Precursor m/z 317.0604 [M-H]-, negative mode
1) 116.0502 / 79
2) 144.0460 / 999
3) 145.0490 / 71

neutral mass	318.0674
formula	C15H14N2O4S
fragments	144.0460 C9H6NO-, 116.0502 C8H6N-
smiles	O=C(NC1(C(=O)O)CCSC1)c1cc2ccccc2c(=O)[nH]1
instrument	Bruker timsTOF Pro 2
collision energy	60 eV
ccs	172.8
